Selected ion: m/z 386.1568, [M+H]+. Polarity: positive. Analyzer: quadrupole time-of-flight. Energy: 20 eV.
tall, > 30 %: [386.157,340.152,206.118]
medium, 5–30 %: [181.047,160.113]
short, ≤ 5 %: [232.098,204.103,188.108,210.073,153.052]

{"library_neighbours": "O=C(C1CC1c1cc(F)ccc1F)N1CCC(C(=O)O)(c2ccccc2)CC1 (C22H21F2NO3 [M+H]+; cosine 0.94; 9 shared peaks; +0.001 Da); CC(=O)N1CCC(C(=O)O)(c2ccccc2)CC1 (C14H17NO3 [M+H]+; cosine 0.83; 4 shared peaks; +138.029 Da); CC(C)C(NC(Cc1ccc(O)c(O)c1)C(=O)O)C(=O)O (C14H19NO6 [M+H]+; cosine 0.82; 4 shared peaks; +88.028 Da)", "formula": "C22H21F2NO3", "fragments": "340.152 C21H20F2NO+, 181.047 C10H7F2O+", "rdbe": "12", "smiles": "O=C(C1CC1c1cccc(F)c1F)N1CCC(C(=O)O)(c2ccccc2)CC1"}
